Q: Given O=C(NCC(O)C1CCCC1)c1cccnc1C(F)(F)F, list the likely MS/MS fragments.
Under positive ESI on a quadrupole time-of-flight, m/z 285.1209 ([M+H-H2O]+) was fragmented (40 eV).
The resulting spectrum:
**major, above 30% of base peak** 146.022 / 174.017
**moderate, 5-30%** 67.056 / 95.086 / 131.026 / 151.031 / 171.037
Ion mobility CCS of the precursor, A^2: 164.1
